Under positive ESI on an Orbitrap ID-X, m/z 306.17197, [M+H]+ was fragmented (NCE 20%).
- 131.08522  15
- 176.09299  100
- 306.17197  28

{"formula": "C18H19N5", "fragments": "176.09299 C8H10N5+, 131.08522 C10H11+", "rdbe": "12", "groups": "benzene ring; imidazole; pyrimidine", "smiles": "c1ccc2c(c1)CCCC2Nc1ncnc2c1ncn2C1CC1"}
